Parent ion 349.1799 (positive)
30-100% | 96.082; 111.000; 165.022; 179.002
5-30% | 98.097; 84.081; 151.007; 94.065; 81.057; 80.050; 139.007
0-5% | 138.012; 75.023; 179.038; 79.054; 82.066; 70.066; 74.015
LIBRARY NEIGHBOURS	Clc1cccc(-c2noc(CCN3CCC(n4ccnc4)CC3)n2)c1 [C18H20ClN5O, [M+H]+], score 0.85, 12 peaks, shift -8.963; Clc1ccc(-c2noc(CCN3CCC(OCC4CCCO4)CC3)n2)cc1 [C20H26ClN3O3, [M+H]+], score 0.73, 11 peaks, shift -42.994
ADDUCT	[M+H]+
CANDIDATE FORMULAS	C15H25F5O3 (+0.7 ppm), C17H30Cl2N2O (-2.6 ppm), C18H25ClN4O (+2.7 ppm), C21H23F3O (+7.2 ppm), C10H26F2N6O3S (-8.3 ppm); 51 CHNOPSFCl formulas within 10 ppm
FORMULA	C18H25ClN4O
GROUPS	secondary amine; tertiary amine; benzene ring; piperidine; aryl chloride
SMILES	C1CCN(CCc2nc(-c3cccc(Cl)c3)no2)CC1NC(C)C
INSTRUMENT	Bruker timsTOF Pro 2
COLLISION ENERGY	60 eV
CCS	179.3
